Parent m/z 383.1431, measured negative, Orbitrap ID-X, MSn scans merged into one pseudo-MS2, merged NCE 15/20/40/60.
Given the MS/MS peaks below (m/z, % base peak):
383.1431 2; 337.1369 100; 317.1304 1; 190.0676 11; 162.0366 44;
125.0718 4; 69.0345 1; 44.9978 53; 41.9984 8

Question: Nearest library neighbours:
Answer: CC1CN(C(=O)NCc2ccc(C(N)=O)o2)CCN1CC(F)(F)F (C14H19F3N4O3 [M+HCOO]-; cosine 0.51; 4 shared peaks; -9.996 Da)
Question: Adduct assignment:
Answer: [M+HCOO]-
Question: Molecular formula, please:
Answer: C17H20F2N2O3
Question: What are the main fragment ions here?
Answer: 337.1369 C17H19F2N2O3-, 190.0676 C11H9FNO-, 162.0366 C9H5FNO-, 125.0718 C6H9N2O-, 41.9984 CNO-
Question: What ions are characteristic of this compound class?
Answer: 41.9984 = cyanate
Question: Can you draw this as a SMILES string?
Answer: NC(=O)C1(O)CCN(C(=O)C2(c3ccc(F)cc3F)CCC2)CC1
